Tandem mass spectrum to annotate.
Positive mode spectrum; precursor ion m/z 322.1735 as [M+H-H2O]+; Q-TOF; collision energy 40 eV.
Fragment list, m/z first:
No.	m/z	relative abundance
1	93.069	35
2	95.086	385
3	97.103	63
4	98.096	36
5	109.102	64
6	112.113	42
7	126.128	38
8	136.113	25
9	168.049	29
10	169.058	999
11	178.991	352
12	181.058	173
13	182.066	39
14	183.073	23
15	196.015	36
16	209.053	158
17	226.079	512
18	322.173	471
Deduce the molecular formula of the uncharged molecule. C17H23F2N3O2. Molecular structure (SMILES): CC(=O)Nc1cc(F)c(F)cc1NCC(=O)NC1CCC(C)CC1. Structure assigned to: 2-[(2-acetamido-4,5-difluorophenyl)amino]-N-(4-methylcyclohexyl)acetamide.
